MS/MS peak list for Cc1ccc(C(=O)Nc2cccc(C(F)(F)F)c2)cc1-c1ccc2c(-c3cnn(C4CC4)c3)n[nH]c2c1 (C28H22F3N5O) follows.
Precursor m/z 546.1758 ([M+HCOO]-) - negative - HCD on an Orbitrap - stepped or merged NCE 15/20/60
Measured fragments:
peak_mz,relative abundance
500.1681,100
186.0168,17
160.0377,7
166.0106,4
313.1447,3
432.1187,3
